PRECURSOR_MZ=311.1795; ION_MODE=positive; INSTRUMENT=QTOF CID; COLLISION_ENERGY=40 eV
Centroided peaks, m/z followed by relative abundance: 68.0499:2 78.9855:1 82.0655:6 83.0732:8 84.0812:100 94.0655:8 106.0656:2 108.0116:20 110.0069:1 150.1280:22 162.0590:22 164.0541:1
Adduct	[M+H]+
Formula	C16H26N2O2S
Smiles	CCCCc1ccc(NC2CCN(S(C)(=O)=O)CC2)cc1
